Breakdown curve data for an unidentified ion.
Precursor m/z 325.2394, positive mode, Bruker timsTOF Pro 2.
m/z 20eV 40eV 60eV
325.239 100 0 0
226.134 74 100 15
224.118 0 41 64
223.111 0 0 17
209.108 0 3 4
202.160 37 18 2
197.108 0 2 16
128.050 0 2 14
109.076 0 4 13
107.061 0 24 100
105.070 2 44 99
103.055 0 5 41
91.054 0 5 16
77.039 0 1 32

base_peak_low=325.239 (C20H29N4+); base_peak_high=107.061 (C6H7N2+)
Question: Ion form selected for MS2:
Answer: [M+H]+
Question: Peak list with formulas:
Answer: 226.134 C14H16N3+, 224.118 C14H14N3+, 223.111 C14H13N3+, 202.160 C14H20N+, 197.108 C13H13N2+, 128.050 C9H6N+, 109.076 C6H9N2+, 107.061 C6H7N2+
Question: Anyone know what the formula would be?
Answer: C20H28N4
Question: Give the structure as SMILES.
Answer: Cc1cc(C)nc(NCc2ccccc2CN2CCCCCC2)n1
Question: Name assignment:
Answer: N-({2-[(azepan-1-yl)methyl]phenyl}methyl)-4,6-dimethylpyrimidin-2-amine
